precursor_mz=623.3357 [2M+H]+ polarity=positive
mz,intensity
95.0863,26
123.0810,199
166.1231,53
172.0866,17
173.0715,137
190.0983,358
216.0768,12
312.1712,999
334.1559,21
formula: C18H21N3O2
precursor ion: C36H43N6O4+
rdbe: 10
groups: amide, benzene ring
smiles: O=C(NCCn1ncc2ccccc2c1=O)C1C2CCCCC21
instrument: Bruker timsTOF Pro 2
collision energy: 40 eV
ccs: 245.8
